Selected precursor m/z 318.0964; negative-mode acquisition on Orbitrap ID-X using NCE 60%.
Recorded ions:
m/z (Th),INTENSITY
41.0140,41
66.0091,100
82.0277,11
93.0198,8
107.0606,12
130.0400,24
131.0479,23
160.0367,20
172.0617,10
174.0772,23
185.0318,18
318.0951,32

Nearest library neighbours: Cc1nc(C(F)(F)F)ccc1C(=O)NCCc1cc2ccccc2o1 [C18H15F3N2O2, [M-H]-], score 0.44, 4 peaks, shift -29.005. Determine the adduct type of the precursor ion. [M-H]-. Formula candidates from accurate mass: C14H16F3NO4 (+1.7 ppm), C15H12F3N5 (-2.5 ppm), C10H18N5O5P (-2.8 ppm), C12H21F4NS2 (-4.6 ppm); 26 CHNOPSFCl formulas within 5 ppm. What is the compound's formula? C15H12F3N5. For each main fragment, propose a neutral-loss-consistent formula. 174.0772 C8H8N5-, 172.0617 C8H6N5-, 160.0367 C7H5F3N-, 131.0479 C7H5N3-, 130.0400 C7H4N3-. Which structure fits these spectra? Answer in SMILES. FC(F)(F)c1cccc(Nc2c3c(nc4ncnn24)CCC3)c1.
